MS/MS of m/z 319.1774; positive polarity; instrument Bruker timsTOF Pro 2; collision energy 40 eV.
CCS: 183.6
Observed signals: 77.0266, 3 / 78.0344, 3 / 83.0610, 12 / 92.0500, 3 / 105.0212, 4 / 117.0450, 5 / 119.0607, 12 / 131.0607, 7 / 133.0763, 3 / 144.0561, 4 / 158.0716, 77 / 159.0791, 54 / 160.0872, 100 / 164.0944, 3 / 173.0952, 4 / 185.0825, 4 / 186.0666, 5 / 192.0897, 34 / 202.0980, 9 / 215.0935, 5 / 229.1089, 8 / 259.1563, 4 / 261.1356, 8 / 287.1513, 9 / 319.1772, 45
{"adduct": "[M+H]+", "formula": "C16H22N4O3", "smiles": "COCCN(CCOC)C(=O)c1cc(-n2ccnc2C)ccn1"}
